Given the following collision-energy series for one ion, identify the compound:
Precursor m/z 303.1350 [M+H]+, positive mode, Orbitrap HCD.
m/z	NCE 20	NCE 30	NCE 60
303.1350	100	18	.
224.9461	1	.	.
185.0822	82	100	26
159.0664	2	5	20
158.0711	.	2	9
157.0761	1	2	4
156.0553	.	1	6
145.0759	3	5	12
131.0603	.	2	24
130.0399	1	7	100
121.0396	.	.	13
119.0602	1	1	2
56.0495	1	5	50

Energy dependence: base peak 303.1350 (C17H15N6+) at low CE -> 130.0399 (C7H4N3+) at high CE.
Write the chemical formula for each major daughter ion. 185.0822 C10H9N4+, 159.0664 C8H7N4+, 145.0759 C9H9N2+, 131.0603 C8H7N2+, 130.0399 C7H4N3+, 56.0495 C3H6N+
What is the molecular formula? C17H14N6
Resolved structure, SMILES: c1ccc2c(c1)ncn2C1CN(c2ncnc3cnccc23)C1
